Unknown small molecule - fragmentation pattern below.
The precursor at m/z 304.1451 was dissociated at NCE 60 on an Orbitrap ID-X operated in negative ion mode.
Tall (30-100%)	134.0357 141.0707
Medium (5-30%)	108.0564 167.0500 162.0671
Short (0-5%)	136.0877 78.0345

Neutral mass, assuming [M-H]-: 304.1451 + 1.0073 = 305.1524 Da.
Only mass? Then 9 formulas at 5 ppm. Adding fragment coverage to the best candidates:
C9H17F2N9O -0.1 ppm, 100%
C19H19N3O -1.4 ppm, 100%
C11H21ClFN7 -2.4 ppm, 20%
C12H16FN9 +3.6 ppm, 31%
Result: C19H19N3O (-1.4 ppm, RDBE 12). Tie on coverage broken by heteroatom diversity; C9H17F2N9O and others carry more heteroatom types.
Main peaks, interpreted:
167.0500 C12H7O-, loss of C7H11N3
162.0671 C8H8N3O-, loss of C11H10
141.0707 C11H9-, loss of C8H9N3O
134.0357 C6H4N3O-, loss of C13H14
108.0564 C5H6N3-, loss of C14H12O
Fragmentation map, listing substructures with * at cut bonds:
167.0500 *C(=O)Cc1ccc2ccccc2c1
162.0671 *C(=O)Nc1cc(C2CCC2)[nH]n1
141.0707 *Cc1ccc2ccccc2c1
Identity: CDK5 inhibitor 20-223, C19H19N3O, structure C(=O)(Cc1ccc2ccccc2c1)Nc1cc(C2CCC2)[nH]n1.
